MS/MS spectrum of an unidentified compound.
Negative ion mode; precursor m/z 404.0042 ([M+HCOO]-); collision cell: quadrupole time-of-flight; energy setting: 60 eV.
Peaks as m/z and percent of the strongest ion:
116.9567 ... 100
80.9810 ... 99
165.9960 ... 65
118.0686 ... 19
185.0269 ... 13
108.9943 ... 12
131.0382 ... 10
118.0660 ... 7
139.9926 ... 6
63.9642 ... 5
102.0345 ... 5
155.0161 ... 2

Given [M+HCOO]-, one obtains M = 404.0042 - 44.9982 = 359.0060 Da.
For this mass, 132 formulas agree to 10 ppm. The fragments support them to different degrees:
C9H11F2N3O6S2 +0.7 ppm, 100%
C14H14ClNO4S2 +2.0 ppm, 100%
C13H14NO5PS2 +2.5 ppm, 100%
C17H11Cl2N3S +2.6 ppm, 100%
The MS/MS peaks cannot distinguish C14H14ClNO4S2 from C17H11Cl2N3S. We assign C14H14ClNO4S2 (+2.0 ppm error, RDBE 8).
Subformula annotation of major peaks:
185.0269 C8H9O3S-, loss of C7H6ClNO3S
165.9960 C7H4NO2S-, loss of C8H11ClO4S
131.0382 C8H5NO-, loss of C7H10ClO5S2
118.0660 C8H8N-, loss of C7H7ClO6S2
116.9567 C4H2ClS-, loss of C11H13NO6S
80.9810 C4HS-, loss of C11H14ClNO6S
63.9642 O2S-, loss of C15H15ClNO4S
Explained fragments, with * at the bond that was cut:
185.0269 *c1ccc(S(=O)(=O)CCO)cc1
165.9960 *NCc1ccc(S(*)(=O)=O)cc1
131.0382 *C(=O)NCc1ccc(*)cc1
116.9567 *c1ccc(Cl)s1
Structure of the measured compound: 5-chloro-N-{[4-(2-hydroxyethanesulfonyl)phenyl]methyl}thiophene-2-carboxamide, C14H14ClNO4S2, O=C(NCc1ccc(S(=O)(=O)CCO)cc1)c1ccc(Cl)s1.
